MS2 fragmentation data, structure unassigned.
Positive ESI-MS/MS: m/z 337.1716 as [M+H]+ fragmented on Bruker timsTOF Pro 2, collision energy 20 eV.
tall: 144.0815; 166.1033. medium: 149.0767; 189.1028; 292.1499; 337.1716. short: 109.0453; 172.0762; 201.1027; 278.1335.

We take [M+H]+, so the intact neutral weighs 337.1716 - 1.0073 = 336.1643 Da.
10 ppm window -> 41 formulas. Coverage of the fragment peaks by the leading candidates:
C21H21FN2O +1.6 ppm, 99%
C18H22F2N2O2 -1.8 ppm, 95%
C18H25FN2OS -8.4 ppm, 95%
Top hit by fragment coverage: C21H21FN2O [+1.6 ppm, RDBE 12]
Taking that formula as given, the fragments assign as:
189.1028 C11H13N2O+, loss of C10H9F
172.0762 C11H10NO+, loss of C10H12FN
166.1033 C10H13FN+, loss of C11H9NO
149.0767 C10H10F+, loss of C11H12N2O
Q: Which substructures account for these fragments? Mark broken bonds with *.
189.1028 *NC(=O)Cc1c[nH]c2cc(C)ccc12
172.0762 *C(=O)Cc1c[nH]c2cc(C)ccc12
166.1033 *NCC1(c2cccc(F)c2)CC1
149.0767 *CC1(c2cccc(F)c2)CC1
Identified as N-{[1-(3-fluorophenyl)cyclopropyl]methyl}-2-(6-methyl-1H-indol-3-yl)acetamide (C21H21FN2O); SMILES: Cc1ccc2c(CC(=O)NCC3(c4cccc(F)c4)CC3)c[nH]c2c1
